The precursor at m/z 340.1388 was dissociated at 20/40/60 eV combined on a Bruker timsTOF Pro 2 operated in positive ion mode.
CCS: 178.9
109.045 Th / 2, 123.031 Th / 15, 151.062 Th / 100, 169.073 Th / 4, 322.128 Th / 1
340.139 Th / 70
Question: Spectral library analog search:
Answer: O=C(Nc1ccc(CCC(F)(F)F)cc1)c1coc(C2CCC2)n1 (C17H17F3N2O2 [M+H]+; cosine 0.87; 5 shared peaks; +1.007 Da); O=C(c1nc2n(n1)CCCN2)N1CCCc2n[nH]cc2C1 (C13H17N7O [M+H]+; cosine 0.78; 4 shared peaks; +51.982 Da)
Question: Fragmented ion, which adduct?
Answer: [M+H]+
Question: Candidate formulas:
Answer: C15H16F3N5O (+2.4 ppm), C12H23ClFN5OS (+5.7 ppm), C12H22F5NO2S (+7.0 ppm); 48 CHNOPSFCl formulas within 10 ppm
Question: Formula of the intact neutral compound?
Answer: C15H16F3N5O
Question: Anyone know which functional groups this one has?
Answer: amide, benzene ring, trifluoromethyl
Question: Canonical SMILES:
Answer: O=C(NC(Cc1ccccc1)C(F)(F)F)c1nc2n(n1)CCCN2
